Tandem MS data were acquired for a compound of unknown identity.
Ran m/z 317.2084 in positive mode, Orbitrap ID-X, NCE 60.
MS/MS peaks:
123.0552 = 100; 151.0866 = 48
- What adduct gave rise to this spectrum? [M+H]+
- Provide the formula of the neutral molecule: C16H24N6O
- Name: 1-(1-ethyl-3,5-dimethyl-1H-pyrazole-4-carbonyl)-3-[(1H-1,2,3-triazol-1-yl)methyl]piperidine
- Proposed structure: CCn1nc(C)c(C(=O)N2CCCC(Cn3ccnn3)C2)c1C
